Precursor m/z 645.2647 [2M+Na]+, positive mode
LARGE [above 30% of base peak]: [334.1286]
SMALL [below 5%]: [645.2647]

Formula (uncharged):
C16H17N5O2
Which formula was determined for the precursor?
C32H34N10NaO4+
MS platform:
Bruker timsTOF Pro 2
Collision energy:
20 eV
Collision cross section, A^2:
270.1
